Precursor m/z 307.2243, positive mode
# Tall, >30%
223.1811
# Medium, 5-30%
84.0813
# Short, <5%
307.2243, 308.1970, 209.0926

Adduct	[M+H]+
Formula	C15H26N6O
Smiles	N1(Cc2nnnn2C)CCCC(CC(=O)N2CCCC2)CC1
Instrument	Bruker timsTOF Pro 2
Collision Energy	20 eV
Ccs	174.5
